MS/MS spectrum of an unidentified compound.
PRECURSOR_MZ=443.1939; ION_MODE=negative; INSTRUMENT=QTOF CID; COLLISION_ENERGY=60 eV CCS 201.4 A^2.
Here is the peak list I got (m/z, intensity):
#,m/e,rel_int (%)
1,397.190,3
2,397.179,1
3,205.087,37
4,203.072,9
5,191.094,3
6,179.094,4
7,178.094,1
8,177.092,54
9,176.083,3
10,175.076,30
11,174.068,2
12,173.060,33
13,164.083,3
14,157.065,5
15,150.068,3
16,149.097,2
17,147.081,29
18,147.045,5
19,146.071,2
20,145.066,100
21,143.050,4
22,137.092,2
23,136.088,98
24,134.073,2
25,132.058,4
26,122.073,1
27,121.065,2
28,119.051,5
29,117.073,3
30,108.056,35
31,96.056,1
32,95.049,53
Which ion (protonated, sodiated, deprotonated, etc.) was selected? [M+HCOO]-. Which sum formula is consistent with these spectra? C21H26N4O4. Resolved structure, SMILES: Cc1nnc2n1CC(C(=O)NCC1(c3ccc4c(c3)OCO4)CCOCC1)CC2.
